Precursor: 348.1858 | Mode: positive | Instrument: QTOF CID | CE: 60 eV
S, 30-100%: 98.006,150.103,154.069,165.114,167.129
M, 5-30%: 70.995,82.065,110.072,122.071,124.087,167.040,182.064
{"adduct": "[M+H]+", "formula": "C17H25N5OS", "smiles": "Cc1nc(C2CCN(C(=O)Cc3csc(C(C)(C)C)n3)CC2)n[nH]1", "name": "2-(2-tert-butyl-1,3-thiazol-4-yl)-1-[4-(5-methyl-1H-1,2,4-triazol-3-yl)piperidin-1-yl]ethan-1-one"}
